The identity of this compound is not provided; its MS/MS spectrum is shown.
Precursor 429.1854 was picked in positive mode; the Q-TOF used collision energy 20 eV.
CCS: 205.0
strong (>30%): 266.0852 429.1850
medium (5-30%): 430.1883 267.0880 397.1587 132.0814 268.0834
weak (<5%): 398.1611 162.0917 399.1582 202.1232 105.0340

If [M+H]+ is correct, the neutral compound is 429.1854 - 1.0073 = 428.1781 Da.
Formula: C23H28N2O4S, +2.7 ppm, RDBE 11 (one of 169 candidates at 10 ppm).
With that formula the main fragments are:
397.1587 C22H25N2O3S+, loss of methanol (CH4O)
266.0852 C13H16NO3S+, loss of C10H13NO
132.0814 C9H10N+, loss of C14H19NO4S
Product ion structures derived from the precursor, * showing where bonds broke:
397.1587 *C1Cc2ccccc2N(C(=O)c2ccc(S(=O)(=O)N3CCCCC3C)cc2)C1
266.0852 *C(=O)c1ccc(S(=O)(=O)N2CCCCC2C)cc1
132.0814 *C1Cc2ccccc2N(*)C1
Correct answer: c1(C(=O)N2CC(OC)Cc3ccccc32)ccc(S(=O)(=O)N2CCCCC2C)cc1 with formula C23H28N2O4S
